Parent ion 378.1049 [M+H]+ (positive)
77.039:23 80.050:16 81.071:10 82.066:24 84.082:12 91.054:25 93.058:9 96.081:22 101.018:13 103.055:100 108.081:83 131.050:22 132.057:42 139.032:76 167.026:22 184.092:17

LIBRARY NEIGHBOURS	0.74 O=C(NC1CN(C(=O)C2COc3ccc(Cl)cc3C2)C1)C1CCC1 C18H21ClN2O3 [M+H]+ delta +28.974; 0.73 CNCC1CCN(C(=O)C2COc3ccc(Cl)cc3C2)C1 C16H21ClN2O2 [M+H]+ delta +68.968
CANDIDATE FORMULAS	C18H20ClN3O2S (+3.0 ppm), C14H18F2N3O5P (+6.4 ppm), C10H21F2N5O4S2 (-7.1 ppm); 127 CHNOPSFCl formulas within 10 ppm
FORMULA	C18H20ClN3O2S
SMILES	O=C(Nc1ncc(C2CCNCC2)s1)C1COc2ccc(Cl)cc2C1
INSTRUMENT	Bruker timsTOF Pro 2
COLLISION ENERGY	60 eV
CCS	195.5
